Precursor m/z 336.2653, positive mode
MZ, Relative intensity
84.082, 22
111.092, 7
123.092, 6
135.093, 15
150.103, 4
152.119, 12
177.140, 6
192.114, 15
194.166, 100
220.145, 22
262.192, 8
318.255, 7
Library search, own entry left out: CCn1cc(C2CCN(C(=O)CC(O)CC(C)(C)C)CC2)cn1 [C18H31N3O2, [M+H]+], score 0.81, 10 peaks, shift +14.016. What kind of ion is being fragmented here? [M+H]+. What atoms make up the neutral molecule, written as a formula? C19H33N3O2. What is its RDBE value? 5. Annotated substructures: amide, alcohol, piperidine, pyrazole. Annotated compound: 3-hydroxy-5,5-dimethyl-1-[4-(1-propyl-1H-pyrazol-5-yl)piperidin-1-yl]hexan-1-one. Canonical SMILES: C(=O)(CC(O)CC(C)(C)C)N1CCC(c2ccnn2CCC)CC1. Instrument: Bruker timsTOF Pro 2. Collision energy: 40 eV. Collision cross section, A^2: 194.3.
